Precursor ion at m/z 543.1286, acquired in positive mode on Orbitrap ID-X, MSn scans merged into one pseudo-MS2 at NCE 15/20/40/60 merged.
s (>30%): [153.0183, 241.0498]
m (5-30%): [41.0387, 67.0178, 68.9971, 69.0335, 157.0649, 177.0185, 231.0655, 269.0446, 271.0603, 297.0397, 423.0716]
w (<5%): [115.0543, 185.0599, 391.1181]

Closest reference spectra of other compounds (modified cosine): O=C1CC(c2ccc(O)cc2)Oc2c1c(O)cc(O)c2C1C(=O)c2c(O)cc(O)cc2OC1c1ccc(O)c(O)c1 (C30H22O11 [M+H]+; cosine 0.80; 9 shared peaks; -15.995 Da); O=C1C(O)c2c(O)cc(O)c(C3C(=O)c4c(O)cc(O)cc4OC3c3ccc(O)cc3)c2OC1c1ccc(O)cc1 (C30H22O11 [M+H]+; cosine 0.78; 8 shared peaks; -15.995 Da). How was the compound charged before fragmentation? [M+H]+. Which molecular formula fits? C30H22O10. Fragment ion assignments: 297.0397 C16H9O6+, 269.0446 C15H9O5+, 241.0498 C14H9O4+, 231.0655 C13H11O4+, 153.0183 C7H5O4+. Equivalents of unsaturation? 20. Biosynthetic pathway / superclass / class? Shikimates and Phenylpropanoids > Flavonoids. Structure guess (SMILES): O=C1CC(c2ccc(O)cc2)Oc2c1c(O)cc(O)c2C1C(=O)c2c(O)cc(O)cc2OC1c1ccc(O)cc1. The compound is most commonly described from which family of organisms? Clusiaceae.
